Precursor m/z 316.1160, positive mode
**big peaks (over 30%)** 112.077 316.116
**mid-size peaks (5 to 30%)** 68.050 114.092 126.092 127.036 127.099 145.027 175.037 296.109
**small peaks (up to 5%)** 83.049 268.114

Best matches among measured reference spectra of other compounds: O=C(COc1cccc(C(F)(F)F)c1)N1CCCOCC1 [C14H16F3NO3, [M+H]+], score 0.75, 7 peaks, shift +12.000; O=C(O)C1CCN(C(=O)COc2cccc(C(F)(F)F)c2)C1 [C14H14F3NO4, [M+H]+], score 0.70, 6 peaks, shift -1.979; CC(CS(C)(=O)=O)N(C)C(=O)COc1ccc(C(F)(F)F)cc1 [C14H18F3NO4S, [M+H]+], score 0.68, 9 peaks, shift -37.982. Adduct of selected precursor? [M+H]+. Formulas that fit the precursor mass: C15H16F3NO3 (+1.6 ppm), C13H16ClF2N5 (+7.9 ppm), C12H20F3NO3S (-9.1 ppm), C14H22NO3PS (+9.3 ppm); 49 CHNOPSFCl formulas within 10 ppm. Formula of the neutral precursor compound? C15H16F3NO3. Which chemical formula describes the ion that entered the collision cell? C15H17F3NO3+. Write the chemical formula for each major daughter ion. 296.109 C15H16F2NO3+; 175.037 C8H6F3O+; 145.027 C7H4F3+; 126.092 C7H12NO+; 112.077 C6H10NO+. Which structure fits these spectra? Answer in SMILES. O=C(COc1cccc(C(F)(F)F)c1)N1CC2COCC2C1. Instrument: Bruker timsTOF Pro 2. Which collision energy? 20/40/60 eV combined. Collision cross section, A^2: 172.2.
